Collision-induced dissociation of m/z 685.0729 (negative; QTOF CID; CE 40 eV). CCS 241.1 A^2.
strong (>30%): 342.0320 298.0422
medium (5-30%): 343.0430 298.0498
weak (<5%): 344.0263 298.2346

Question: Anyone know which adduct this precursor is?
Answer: [2M-H]-
Question: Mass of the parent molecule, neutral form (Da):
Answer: 343.0394
Question: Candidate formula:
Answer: C13H14ClN3O4S
Question: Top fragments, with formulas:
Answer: 342.0320 C13H13ClN3O4S-; 298.0422 C12H13ClN3O2S-
Question: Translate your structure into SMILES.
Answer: O=C(O)c1cc(Cl)cc(S(=O)(=O)NCCCn2cccn2)c1
